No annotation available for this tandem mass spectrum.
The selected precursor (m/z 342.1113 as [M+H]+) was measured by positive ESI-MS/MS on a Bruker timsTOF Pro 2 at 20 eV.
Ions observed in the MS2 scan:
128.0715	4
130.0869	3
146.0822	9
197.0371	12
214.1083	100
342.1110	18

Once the [M+H]+ adduct is accounted for, M = 342.1113 - 1.0073 = 341.1040 Da.
Tolerance 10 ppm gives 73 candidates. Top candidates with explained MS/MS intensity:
C12H13F2N7O3 -2.3 ppm, 100%
C16H20ClNO5 +3.0 ppm, 100%
C15H20NO6P +3.5 ppm, 100%
C14H16FN3O6 +5.0 ppm, 100%
Fragment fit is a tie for C16H20ClNO5 and C12H13F2N7O3. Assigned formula C16H20ClNO5 (+3.0 ppm, RDBE 7).
Fragment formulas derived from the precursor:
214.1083 C10H16NO4+, loss of C6H5ClO
197.0371 C10H10ClO2+, loss of C6H11NO3
146.0822 C6H12NO3+, loss of C10H9ClO2
128.0715 C6H10NO2+, loss of C10H11ClO3
On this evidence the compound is 2-{4-[4-(2-chlorophenoxy)butanoyl]morpholin-2-yl}acetic acid (C16H20ClNO5), SMILES O=C(O)CC1CN(C(=O)CCCOc2ccccc2Cl)CCO1.
